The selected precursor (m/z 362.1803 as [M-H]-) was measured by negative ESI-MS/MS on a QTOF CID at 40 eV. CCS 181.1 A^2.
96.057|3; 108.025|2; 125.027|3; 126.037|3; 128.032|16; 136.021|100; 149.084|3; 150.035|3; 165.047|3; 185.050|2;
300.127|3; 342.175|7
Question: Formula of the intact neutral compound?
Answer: C18H23F2N5O
Question: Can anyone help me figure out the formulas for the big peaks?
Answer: 342.175 C18H21FN5O-, 136.021 C7H3FNO-, 128.032 C6H4F2N-
Question: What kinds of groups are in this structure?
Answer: amide; tertiary amine; benzene ring; piperidine; aryl fluoride
Question: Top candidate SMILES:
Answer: CC(C)n1cnnc1C1CCCN(CC(=O)Nc2cc(F)ccc2F)C1
Question: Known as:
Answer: N-(2,5-difluorophenyl)-2-{3-[4-(propan-2-yl)-4H-1,2,4-triazol-3-yl]piperidin-1-yl}acetamide
